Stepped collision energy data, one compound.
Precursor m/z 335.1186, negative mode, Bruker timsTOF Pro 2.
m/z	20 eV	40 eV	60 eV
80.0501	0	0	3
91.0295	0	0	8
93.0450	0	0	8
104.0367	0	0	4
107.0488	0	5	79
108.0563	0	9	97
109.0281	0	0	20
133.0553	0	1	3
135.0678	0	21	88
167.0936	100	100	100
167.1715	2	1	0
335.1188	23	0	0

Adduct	[M-H]-
Fragments	167.0936 C7H11N4O-, 135.0678 C6H7N4-, 108.0563 C5H6N3-
Formula	C15H20N4O3S
Smiles	COC1CN(S(=O)(=O)Cc2ccc(C)cc2)CC1c1c[nH]nn1
